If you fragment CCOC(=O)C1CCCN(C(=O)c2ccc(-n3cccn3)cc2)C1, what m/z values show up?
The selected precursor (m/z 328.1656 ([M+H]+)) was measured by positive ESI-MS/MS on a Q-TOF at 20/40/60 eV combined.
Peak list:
30-100%	171.056 [C10H7N2O+]
5-30%	116.050 [C8H6N+] 117.047 142.053 [C9H6N2+] 143.061 [C9H7N2+] 328.166 [C18H22N3O3+]
0-5%	89.039 [C7H5+] 115.055 282.124 [C16H16N3O2+]
CCS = 179.6
